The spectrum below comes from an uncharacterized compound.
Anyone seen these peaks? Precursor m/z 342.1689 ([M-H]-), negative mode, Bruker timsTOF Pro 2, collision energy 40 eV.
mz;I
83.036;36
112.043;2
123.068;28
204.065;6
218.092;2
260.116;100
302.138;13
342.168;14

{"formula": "C16H21N7O2", "groups": "amide; lactam; pyrazole", "smiles": "Cc1c(C2C(C(=O)Nc3nncn3C3CC3)CC(=O)N2C)cnn1C"}
